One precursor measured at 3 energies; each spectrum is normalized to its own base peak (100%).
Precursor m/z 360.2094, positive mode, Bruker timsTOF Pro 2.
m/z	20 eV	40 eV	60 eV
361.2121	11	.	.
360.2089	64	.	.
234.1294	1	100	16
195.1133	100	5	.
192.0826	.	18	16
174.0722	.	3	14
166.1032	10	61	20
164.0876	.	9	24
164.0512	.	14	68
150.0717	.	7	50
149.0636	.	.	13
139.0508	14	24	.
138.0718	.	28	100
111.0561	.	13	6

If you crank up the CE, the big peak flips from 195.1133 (C10H15N2O2+) to 138.0718 (C8H9FN+).
{"adduct": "[M+H]+", "fragments": "234.1294 C14H17FNO+; 195.1133 C10H15N2O2+; 192.0826 C11H11FNO+; 174.0722 C11H9FN+; 166.1032 C10H13FN+; 164.0876 C10H11FN+; 164.0512 C9H7FNO+; 150.0717 C9H9FN+", "formula": "C20H26FN3O2", "smiles": "CC(C)(C)c1noc(CCCC(=O)N2CCCc3c(F)ccc(C)c32)n1"}
